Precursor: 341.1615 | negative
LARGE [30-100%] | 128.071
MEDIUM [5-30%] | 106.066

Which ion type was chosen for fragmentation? [M-H]-. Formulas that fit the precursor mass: C18H22N4O3 (-1.2 ppm), C13H31ClN4S2 (+2.7 ppm), C15H23FN4O4 (-4.6 ppm), C17H27ClN2O3 (-6.6 ppm), C12H28FN4O2PS (+9.7 ppm); 49 CHNOPSFCl formulas within 10 ppm. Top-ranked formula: C18H22N4O3. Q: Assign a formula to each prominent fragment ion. 128.071 C6H10NO2-; 106.066 C7H8N-. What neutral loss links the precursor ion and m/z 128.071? C12H11N3O. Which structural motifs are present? carboxylic acid, amide, benzene ring, piperidine. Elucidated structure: Cc1ccc(-n2nnc(CC(=O)N3CCCCC3C(=O)O)c2C)cc1. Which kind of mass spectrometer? Bruker timsTOF Pro 2. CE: 60 eV. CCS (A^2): 193.3.
